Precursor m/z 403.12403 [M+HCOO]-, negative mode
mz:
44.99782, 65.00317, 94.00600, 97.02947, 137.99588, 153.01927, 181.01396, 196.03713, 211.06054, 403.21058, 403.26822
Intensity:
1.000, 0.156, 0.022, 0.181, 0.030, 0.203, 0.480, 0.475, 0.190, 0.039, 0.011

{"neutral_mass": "358.1264", "formula": "C16H22O9", "precursor_ion": "C17H23O11-", "fragments": "211.06054 C10H11O5-, 196.03713 C9H8O5-, 44.99782 CHO2-", "class": "Organic oxygen compounds > Organooxygen compounds > Carbohydrates and carbohydrate conjugates", "np_class": "Terpenoids; Monoterpenoids", "groups": "ester; alcohol; methoxy; glycoside; benzene ring", "name": "3,5-Dimethoxy-4-[(alpha-L-rhamnopyranosyl)oxy]benzoic acid methyl ester", "smiles": "COC(=O)c1cc(OC)c(OC2OC(C)C(O)C(O)C2O)c(OC)c1", "instrument": "Orbitrap ID-X, MSn scans merged into one pseudo-MS2", "collision_energy": "NCE 15/20/40/60 merged"}
